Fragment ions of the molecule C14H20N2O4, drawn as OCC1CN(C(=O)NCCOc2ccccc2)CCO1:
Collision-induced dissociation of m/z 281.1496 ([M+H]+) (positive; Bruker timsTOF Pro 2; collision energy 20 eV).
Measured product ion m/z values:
88.040	2
100.076	8
114.055	3
118.087	100
138.092	10
144.066	61
187.108	81
263.139	2
281.150	47
CCS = 166.8
